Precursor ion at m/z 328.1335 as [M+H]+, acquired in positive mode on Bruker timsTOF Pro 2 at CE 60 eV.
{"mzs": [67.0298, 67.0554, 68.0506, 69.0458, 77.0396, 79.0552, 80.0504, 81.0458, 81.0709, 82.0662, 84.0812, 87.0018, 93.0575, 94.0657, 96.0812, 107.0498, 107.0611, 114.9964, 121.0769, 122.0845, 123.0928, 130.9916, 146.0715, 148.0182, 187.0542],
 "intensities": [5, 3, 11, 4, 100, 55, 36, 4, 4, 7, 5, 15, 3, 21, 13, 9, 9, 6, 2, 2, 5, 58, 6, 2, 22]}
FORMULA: C14H21N3O4S
SMILES: CC(C)Cn1cnc(S(=O)(=O)N2C3CCC2C(C(=O)O)C3)c1
NAME: 7-{[1-(2-methylpropyl)-1H-imidazol-4-yl]sulfonyl}-7-azabicyclo[2.2.1]heptane-2-carboxylic acid
